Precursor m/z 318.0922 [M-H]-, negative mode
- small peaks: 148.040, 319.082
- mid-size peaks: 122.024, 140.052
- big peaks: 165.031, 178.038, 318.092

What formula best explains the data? C15H17N3O3S
Precursor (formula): C15H16N3O3S-
Which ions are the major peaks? 178.038 C8H6N2O3-, 165.031 C7H5N2O3-, 148.040 C8H6NO2-, 140.052 C7H10NS-, 122.024 C6H4NO2-
Structural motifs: amide; nitro; benzene ring; thiazole
SMILES: CCc1nc(CCNC(=O)c2ccc([N+](=O)[O-])cc2)sc1C
Which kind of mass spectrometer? Bruker timsTOF Pro 2
Which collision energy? 20 eV
CCS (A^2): 190.7
